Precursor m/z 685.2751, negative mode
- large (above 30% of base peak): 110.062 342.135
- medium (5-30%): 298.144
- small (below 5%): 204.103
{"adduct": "[2M-H]-", "neutral_mass": "343.1420", "formula": "C19H21NO5", "smiles": "Cc1oc(CNC(=O)C2CCCOC2c2ccccc2)cc1C(=O)O", "instrument": "Bruker timsTOF Pro 2", "collision_energy": "40 eV", "ccs": "257.1"}
